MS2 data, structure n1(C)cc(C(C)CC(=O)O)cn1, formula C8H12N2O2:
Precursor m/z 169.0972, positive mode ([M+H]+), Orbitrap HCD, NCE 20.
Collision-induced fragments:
# STRONG (30-100%)
109.0758 [C6H9N2+] / 169.0971 [C8H13N2O2+]
# MEDIUM (5-30%)
83.0601 [C4H7N2+] / 97.0758 [C5H9N2+] / 123.0915 [C7H11N2+] / 125.1071 [C7H13N2+] / 127.0500
# WEAK (0-5%)
109.0147 / 151.0866 [C8H11N2O+]
